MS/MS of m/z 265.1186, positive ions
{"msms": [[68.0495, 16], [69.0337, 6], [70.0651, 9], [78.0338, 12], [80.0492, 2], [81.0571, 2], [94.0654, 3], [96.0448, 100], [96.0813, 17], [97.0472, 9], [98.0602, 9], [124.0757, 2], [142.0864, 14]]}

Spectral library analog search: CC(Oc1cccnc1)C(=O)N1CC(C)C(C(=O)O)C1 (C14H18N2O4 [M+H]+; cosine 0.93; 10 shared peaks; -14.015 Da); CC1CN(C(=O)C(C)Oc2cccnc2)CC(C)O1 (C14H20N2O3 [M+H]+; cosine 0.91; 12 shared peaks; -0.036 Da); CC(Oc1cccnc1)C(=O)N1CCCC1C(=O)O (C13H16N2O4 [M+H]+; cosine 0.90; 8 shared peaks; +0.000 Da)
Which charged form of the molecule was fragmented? [M+H]+
Molecular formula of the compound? C13H16N2O4
Identify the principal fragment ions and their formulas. 142.0864 C7H12NO2+; 96.0813 C6H10N+; 96.0448 C5H6NO+; 78.0338 C5H4N+; 68.0495 C4H6N+
Output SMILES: CC(Oc1cccnc1)C(=O)N1CCC(C(=O)O)C1
Instrument: Bruker timsTOF Pro 2
Which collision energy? 60 eV
CCS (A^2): 156.2
